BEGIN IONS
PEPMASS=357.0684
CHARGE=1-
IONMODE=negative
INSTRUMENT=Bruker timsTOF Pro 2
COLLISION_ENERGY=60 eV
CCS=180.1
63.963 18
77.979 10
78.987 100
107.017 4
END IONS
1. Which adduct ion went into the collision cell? [M-H]-
2. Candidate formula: C15H19ClN2O4S
3. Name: N-[1-(2-chlorophenyl)-2-oxopiperidin-3-yl]-2-(ethanesulfonyl)acetamide
4. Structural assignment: CCS(=O)(=O)CC(=O)NC1CCCN(c2ccccc2Cl)C1=O
